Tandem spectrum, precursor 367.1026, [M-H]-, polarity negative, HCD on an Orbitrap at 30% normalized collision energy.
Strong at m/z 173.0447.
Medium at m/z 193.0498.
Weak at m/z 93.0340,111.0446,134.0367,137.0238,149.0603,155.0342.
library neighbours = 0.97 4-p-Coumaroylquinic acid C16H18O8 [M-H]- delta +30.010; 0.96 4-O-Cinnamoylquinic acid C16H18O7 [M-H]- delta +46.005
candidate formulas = C17H20O9 (-2.3 ppm), C10H16F3N8O2P (+3.5 ppm), C18H24O4S2 (-4.7 ppm), C9H21ClN10S2 (+4.9 ppm); 65 CHNOPSFCl formulas within 5 ppm
formula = C17H20O9
fragments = 193.0498 C10H9O4-; 173.0447 C7H9O5-; 155.0342 C7H7O4-
class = Organic oxygen compounds > Organooxygen compounds > Alcohols and polyols
np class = Shikimates and Phenylpropanoids > Phenylpropanoids (C6-C3)
smiles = c1cc(O)c(OC)cc1C=CC(=O)OC1C(O)CC(O)(C(=O)O)CC1O
name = 4-Feruloylquinic acid
reported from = Coffea canephora, Coffea arabica
